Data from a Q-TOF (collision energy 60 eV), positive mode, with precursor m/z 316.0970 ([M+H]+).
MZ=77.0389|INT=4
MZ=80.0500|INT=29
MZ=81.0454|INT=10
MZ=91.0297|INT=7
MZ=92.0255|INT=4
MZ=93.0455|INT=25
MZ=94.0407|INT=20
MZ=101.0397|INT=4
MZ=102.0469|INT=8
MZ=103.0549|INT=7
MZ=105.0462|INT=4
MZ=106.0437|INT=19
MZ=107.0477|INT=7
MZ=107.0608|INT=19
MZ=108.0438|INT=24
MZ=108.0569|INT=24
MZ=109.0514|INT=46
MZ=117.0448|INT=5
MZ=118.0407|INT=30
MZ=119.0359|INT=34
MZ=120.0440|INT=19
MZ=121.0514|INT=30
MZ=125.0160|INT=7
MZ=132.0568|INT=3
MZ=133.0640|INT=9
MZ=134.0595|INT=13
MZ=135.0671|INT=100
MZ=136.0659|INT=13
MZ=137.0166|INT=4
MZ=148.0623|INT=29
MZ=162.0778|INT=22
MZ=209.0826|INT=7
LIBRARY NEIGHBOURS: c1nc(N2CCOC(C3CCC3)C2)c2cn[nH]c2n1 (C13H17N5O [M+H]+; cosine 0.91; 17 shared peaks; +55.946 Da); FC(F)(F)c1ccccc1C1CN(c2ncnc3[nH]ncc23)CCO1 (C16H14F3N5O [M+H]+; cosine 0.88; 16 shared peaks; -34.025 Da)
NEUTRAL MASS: 315.0887
CANDIDATE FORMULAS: C15H14ClN5O (+3.3 ppm), C13H18FN3OS2 (+7.0 ppm), C16H9N7O (+9.1 ppm); 53 CHNOPSFCl formulas within 10 ppm
FORMULA: C15H14ClN5O
FRAGMENTS: 162.0778 C7H8N5+; 148.0623 C6H6N5+; 134.0595 C8H8NO+; 133.0640 C9H9O+; 121.0514 C5H5N4+; 119.0359 C5H3N4+; 103.0549 C8H7+; 102.0469 C8H6+
SMILES: Clc1ccc(C2CN(c3ncnc4[nH]ncc34)CCO2)cc1
NAME: 2-(4-chlorophenyl)-4-{1H-pyrazolo[3,4-d]pyrimidin-4-yl}morpholine
